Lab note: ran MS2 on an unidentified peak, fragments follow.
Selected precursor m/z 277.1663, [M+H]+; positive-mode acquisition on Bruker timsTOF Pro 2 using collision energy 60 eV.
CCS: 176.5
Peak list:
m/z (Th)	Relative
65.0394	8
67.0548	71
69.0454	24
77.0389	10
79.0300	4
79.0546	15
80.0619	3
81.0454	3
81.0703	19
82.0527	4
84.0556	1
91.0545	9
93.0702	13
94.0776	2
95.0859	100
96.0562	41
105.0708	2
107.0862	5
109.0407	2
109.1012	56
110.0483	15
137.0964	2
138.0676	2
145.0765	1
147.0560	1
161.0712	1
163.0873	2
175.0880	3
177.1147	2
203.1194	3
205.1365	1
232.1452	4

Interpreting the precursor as [M+H]+ gives M = 277.1663 - 1.0073, i.e. 276.1590 Da.
Searched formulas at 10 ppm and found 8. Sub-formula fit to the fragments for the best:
C14H20N4O2 +1.4 ppm, 100%
C11H21FN4O3 -2.7 ppm, 90%
C9H21ClN8 +4.5 ppm, 92%
C12H25N2O3P -4.5 ppm, 80%
Under C14H20N4O2, m/z 232.1452 reads as C13H18N3O+; under C9H21ClN8 it has no valid formula.
Fragment-based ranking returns C14H20N4O2; error = +1.4 ppm, RDBE = 7.
Can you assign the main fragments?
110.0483 C5H6N2O+, loss of C9H15N2O
109.1012 C8H13+, loss of C6H8N4O2
96.0562 C4H6N3+, loss of C10H15NO2
95.0859 C7H11+, loss of C7H10N4O2
93.0702 C7H9+, loss of C7H12N4O2
81.0703 C6H9+, loss of C8H12N4O2
79.0546 C6H7+, loss of C8H14N4O2
69.0454 C3H5N2+, loss of C11H16N2O2
67.0548 C5H7+, loss of C9H14N4O2
Annotation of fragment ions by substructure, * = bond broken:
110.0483 *C(=O)Cn1cc(*)cn1
109.1012 *CC1CC2CCC1C2
96.0562 *Cn1cc(N*)cn1
95.0859 *C1CC2CCC1C2
Output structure NC(=O)Cn1cc(NC(=O)CC2CC3CCC2C3)cn1, formula C14H20N4O2.
